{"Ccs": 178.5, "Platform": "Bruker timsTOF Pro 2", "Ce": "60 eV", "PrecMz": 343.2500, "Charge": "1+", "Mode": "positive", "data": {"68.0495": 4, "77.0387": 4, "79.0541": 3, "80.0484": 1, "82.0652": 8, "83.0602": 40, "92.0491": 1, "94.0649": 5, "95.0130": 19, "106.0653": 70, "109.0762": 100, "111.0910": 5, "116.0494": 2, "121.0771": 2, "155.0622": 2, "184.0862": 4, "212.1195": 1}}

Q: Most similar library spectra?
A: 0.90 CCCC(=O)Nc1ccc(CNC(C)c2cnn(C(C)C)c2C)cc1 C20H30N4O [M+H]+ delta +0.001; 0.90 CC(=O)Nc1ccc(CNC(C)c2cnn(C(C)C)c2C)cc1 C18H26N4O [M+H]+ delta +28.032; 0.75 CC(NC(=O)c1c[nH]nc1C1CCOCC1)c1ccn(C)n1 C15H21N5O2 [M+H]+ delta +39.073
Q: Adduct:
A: [M+H]+
Q: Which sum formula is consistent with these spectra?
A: C20H30N4O
Q: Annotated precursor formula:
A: C20H31N4O+
Q: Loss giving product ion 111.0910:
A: C14H20N2O
Q: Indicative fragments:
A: 77.0387 = phenyl
Q: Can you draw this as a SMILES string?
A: Cc1c(C(C)NCc2ccc(NC(=O)C(C)C)cc2)cnn1C(C)C
